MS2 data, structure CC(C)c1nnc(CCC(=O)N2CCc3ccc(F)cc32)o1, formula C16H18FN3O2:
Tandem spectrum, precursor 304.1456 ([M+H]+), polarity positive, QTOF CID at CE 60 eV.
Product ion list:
146.041|100 <C9H5FN+>
138.072|47 <C8H9FN+>
113.071|45 <C5H9N2O+>
136.056|27 <C8H7FN+>
164.051|26 <C9H7FNO+>
71.025|18 <C2H3N2O+>
125.035|17 <C5H5N2O2+>
82.029|17
